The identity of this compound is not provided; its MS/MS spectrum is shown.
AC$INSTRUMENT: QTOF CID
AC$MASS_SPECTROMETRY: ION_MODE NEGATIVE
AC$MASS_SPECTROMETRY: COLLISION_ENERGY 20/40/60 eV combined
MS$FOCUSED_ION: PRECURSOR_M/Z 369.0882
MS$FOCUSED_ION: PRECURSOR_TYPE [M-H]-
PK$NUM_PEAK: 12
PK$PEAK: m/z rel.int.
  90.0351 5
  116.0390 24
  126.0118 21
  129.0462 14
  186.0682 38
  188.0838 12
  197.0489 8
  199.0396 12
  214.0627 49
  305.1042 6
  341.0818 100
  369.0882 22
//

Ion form [M-H]-; neutral M computed as 369.0882 + 1.0073 = 370.0955.
143 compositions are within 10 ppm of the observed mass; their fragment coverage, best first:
C15H14N8O2S -1.5 ppm, 100%
C14H18N4O6S +2.1 ppm, 100%
C16H20Cl2N4O2 -2.3 ppm, 100%
C17H15ClN6O2 +2.6 ppm, 100%
Fragment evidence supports C17H15ClN6O2 and C15H14N8O2S equally; accepted formula C17H15ClN6O2 at +2.6 ppm with RDBE 13.
Annotated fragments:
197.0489 C9H10ClN2O-, loss of C8H4N4O
126.0118 C6H5ClN-, loss of C11H9N5O2
90.0351 C6H4N-, loss of C11H10ClN5O2
Record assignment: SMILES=C(C(=O)Nc1ccccc1Cl)N(C)C(=O)c1cccc(-n2cnnn2)c1; formula=C17H15ClN6O2
